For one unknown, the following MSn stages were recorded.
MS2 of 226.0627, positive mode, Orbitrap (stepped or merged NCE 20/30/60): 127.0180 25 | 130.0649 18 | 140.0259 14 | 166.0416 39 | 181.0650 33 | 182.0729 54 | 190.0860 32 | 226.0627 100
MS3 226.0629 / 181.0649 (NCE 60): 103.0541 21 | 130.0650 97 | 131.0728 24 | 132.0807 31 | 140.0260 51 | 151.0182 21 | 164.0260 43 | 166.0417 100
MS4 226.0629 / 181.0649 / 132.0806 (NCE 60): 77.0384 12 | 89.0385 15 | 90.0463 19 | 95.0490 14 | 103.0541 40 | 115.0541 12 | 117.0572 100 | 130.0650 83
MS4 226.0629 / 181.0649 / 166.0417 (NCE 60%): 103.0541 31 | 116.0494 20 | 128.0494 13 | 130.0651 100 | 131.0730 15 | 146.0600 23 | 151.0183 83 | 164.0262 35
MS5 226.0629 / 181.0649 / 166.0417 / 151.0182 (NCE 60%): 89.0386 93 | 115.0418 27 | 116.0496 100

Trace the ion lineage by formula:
C11H13ClNO2+, minus CHO2 gives C10H12ClN+, minus CH2Cl gives C9H10N+
C11H13ClNO2+, minus CHO2 gives C10H12ClN+, minus CH3 gives C9H9ClN+, minus CH3 gives C8H6ClN+
ADDUCT: [M+H]+
FORMULA: C11H12ClNO2
SMILES: CC1(C)C(C(=O)O)C1c1ccncc1Cl
